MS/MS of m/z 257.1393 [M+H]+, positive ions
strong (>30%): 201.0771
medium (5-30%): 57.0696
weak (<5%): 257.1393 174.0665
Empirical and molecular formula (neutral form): C14H16N4O. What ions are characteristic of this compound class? 57.0696 = butyl cation. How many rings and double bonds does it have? 9. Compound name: 4-(1-tert-butyl-1H-pyrazol-4-yl)-2,3-dihydro-1H-1,3-benzodiazol-2-one. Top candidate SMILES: CC(C)(C)n1cc(-c2cccc3[nH]c(=O)[nH]c23)cn1. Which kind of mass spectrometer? Orbitrap ID-X. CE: NCE 30.
